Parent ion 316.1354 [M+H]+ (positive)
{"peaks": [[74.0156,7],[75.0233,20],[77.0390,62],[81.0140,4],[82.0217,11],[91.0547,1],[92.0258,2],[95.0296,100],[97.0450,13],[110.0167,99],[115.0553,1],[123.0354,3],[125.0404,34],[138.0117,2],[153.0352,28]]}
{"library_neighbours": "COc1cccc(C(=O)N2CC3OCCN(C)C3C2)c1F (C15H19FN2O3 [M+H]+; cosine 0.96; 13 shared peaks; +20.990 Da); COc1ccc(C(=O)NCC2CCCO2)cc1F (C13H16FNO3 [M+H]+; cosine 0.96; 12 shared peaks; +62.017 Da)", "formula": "C18H18FNO3", "precursor_ion": "C18H19FNO3+", "diagnostic_ions": "77.0390 = phenyl", "groups": "amide; methoxy; benzene ring; aryl fluoride", "smiles": "COc1cccc(C2(NC(=O)c3cccc(OC)c3F)CC2)c1", "name": "2-fluoro-3-methoxy-N-[1-(3-methoxyphenyl)cyclopropyl]benzamide", "instrument": "Bruker timsTOF Pro 2", "collision_energy": "60 eV", "ccs": "172.6"}
